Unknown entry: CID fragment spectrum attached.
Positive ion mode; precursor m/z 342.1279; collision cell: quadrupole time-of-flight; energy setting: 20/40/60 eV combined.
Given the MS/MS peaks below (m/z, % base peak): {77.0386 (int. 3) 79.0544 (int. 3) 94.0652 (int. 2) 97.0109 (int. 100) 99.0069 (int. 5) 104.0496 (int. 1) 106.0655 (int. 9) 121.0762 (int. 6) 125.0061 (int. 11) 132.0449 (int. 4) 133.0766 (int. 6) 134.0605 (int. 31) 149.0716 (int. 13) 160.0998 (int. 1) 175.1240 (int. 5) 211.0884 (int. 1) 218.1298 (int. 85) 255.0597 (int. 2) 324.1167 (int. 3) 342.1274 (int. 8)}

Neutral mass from [M+H]+: 342.1279 - 1.0073 = 341.1206 Da.
The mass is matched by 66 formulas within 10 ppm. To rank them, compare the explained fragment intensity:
C15H20FN3O3S -0.9 ppm, 100%
C18H19N3O2S +2.4 ppm, 100%
C9H21FN7O2PS +2.1 ppm, 99%
C13H20ClN7S +4.9 ppm, 97%
C16H24NO3PS -2.4 ppm, 86%
Tied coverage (C18H19N3O2S / C15H20FN3O3S). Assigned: C18H19N3O2S | +2.4 ppm | RDBE 11
Fragment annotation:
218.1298 C12H16N3O+, loss of C6H4OS
134.0605 C8H8NO+, loss of C10H12N2OS
125.0061 C6H5OS+, loss of C12H15N3O
106.0655 C7H8N+, loss of C11H12N2O2S
97.0109 C5H5S+, loss of C13H15N3O2
Substructure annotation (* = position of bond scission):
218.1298 *Nc1c(C)cccc1-c1nc(C(C)C)no1
134.0605 *C(=O)Nc1c(*)cccc1C
125.0061 *C(=O)Cc1cccs1
106.0655 *Nc1c(*)cccc1C
Taken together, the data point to N-{2-methyl-6-[3-(propan-2-yl)-1,2,4-oxadiazol-5-yl]phenyl}-2-(thiophen-2-yl)acetamide (C18H19N3O2S; Cc1cccc(-c2nc(C(C)C)no2)c1NC(=O)Cc1cccs1).
